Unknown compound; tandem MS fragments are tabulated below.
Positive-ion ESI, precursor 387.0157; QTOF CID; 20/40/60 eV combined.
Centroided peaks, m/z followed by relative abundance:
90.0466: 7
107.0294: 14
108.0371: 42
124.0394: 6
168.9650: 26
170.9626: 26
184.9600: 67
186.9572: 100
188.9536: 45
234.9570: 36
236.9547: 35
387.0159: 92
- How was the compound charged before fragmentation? [M+H]+
- What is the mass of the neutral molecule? 386.0078
- What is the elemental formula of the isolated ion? C15H14BrF2N2O3+
- Top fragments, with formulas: 234.9570 C8H6BrF2O+, 184.9600 C7H6BrO+, 168.9650 C7H6Br+
- Note: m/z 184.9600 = C7H6BrO+
- How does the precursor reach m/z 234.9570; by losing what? C7H8N2O2
- Candidate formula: C15H13BrF2N2O3
- Note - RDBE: 9
- What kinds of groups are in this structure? benzene ring; pyrimidine; aryl bromide
- Structure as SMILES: O=c1c2c(ncn1Cc1cccc(Br)c1OC(F)F)CCOC2
